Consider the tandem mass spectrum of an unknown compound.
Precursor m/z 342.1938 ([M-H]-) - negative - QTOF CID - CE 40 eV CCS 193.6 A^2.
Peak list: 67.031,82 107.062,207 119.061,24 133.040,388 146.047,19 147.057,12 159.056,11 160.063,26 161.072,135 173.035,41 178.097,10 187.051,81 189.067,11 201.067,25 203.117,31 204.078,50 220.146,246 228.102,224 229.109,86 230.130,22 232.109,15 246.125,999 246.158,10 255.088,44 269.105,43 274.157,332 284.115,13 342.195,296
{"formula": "C18H25N5O2", "smiles": "CC(C)N(C)CC(=O)Nc1cccc(NC(=O)C(C)n2cccn2)c1", "name": "N-(3-{2-[methyl(propan-2-yl)amino]acetamido}phenyl)-2-(1H-pyrazol-1-yl)propanamide"}
